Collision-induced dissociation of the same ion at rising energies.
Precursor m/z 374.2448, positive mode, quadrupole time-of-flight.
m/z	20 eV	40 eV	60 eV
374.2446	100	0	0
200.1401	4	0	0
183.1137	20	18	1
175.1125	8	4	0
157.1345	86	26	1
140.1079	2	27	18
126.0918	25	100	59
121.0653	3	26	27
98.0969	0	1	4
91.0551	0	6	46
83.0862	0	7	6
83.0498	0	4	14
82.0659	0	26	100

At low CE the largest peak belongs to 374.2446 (C21H32N3O3+); by high CE, 82.0659 (C5H8N+) is largest.
- Precursor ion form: [M+H]+
- Which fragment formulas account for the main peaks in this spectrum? 183.1137 C9H15N2O2+, 157.1345 C8H17N2O+, 140.1079 C8H14NO+, 126.0918 C7H12NO+, 121.0653 C8H9O+, 91.0551 C7H7+, 83.0498 C5H7O+, 82.0659 C5H8N+
- Which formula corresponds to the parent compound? C21H31N3O3
- Top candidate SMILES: c1cccc(OC)c1C1(CNC(=O)N2CCC(CC(=O)NC)CC2)CCC1
- Name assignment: N-{[1-(2-methoxyphenyl)cyclobutyl]methyl}-4-[(methylcarbamoyl)methyl]piperidine-1-carboxamide
